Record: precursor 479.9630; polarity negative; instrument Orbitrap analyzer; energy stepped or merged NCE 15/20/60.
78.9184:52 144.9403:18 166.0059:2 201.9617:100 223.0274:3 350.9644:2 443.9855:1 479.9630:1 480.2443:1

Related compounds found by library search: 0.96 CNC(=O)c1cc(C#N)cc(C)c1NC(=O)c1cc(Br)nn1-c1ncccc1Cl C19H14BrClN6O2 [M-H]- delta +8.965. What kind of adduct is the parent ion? [M-H]-. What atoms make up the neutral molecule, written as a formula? C18H14BrCl2N5O2. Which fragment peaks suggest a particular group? 78.9184 = bromide. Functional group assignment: amide; benzene ring; pyridine; pyrazole; aryl chloride; aryl bromide. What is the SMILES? CNC(=O)c1cc(Cl)cc(C)c1NC(=O)c1cc(Br)nn1-c1ncccc1Cl. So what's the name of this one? Chlorantraniliprole.
